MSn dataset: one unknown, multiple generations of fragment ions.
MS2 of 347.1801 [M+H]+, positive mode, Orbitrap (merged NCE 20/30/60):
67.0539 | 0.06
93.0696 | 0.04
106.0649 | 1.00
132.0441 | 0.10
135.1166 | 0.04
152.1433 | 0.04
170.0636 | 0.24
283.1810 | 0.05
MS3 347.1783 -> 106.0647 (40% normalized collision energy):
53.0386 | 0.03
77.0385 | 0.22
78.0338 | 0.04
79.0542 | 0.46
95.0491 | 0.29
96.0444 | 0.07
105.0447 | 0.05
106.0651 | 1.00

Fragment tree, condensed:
C19H27N2O2S+ -(C12H19NO2S)-> C7H8N+
formula: C19H26N2O2S
smiles: C[S+]([O-])Cc1ccccc1NC(=O)NC1CC2CC1C1CCCC21
